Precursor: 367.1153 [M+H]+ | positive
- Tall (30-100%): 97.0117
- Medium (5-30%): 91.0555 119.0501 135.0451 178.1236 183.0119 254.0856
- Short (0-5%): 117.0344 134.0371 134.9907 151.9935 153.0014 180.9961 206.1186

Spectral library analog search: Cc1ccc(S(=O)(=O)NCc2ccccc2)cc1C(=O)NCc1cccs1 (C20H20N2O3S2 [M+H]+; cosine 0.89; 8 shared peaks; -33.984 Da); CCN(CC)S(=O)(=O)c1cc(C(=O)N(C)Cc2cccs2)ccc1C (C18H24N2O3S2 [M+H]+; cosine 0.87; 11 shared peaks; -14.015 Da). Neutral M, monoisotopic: 366.1072. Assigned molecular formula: C17H22N2O3S2. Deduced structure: CCN(CC)S(=O)(=O)c1cc(C(=O)NCc2cccs2)ccc1C. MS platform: Bruker timsTOF Pro 2. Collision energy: 40 eV. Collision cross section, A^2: 189.9.
